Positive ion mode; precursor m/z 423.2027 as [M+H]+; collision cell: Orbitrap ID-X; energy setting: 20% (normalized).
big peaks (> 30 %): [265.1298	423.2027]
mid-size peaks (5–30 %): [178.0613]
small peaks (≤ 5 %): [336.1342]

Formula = C23H26N4O4
Smiles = c1cccc2ccc(OC)c(C3NC(=O)NC4=C3C(=O)N(CCN3CCOCC3)C4)c12
